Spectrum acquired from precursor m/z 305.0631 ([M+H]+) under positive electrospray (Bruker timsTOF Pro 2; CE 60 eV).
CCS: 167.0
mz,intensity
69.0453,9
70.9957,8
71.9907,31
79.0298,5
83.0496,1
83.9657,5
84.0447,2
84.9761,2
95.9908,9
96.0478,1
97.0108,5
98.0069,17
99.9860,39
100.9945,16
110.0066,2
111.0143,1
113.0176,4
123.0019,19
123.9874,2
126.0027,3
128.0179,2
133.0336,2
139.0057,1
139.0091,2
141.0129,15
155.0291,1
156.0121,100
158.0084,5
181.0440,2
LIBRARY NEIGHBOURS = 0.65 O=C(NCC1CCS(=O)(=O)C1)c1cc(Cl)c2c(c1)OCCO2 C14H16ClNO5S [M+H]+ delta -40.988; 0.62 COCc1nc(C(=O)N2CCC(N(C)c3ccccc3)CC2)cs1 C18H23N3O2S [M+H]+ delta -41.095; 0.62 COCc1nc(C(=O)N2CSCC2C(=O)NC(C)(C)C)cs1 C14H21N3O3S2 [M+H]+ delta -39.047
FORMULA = C11H16N2O4S2
FRAGMENTS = 156.0121 C6H6NO2S+, 123.0019 C5H3N2S+, 99.9860 C3H2NOS+, 98.0069 C4H4NS+, 71.9907 C2H2NS+
RDBE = 5
SMILES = COCc1nc(C(=O)NC2(C)CCS(=O)(=O)C2)cs1
